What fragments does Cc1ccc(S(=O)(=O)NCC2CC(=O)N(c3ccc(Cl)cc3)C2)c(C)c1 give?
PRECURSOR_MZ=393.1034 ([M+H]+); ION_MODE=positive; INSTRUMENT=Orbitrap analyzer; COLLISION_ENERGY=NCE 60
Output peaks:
|| n || m/z || RelativeIntensity [%] || Ion ||
|| 1 || 77.0381 || 2 || C6H5+ ||
|| 2 || 79.0538 || 20 || C6H7+ ||
|| 3 || 84.0439 || 6 || C4H6NO+ ||
|| 4 || 95.0486 || 6 ||  ||
|| 5 || 103.0537 || 12 || C8H7+ ||
|| 6 || 105.0694 || 100 || C8H9+ ||
|| 7 || 123.0799 || 15 ||  ||
|| 8 || 133.0755 || 10 ||  ||
|| 9 || 140.0256 || 8 || C7H7ClN+ ||
|| 10 || 141.0335 || 7 || C10H5O+ ||
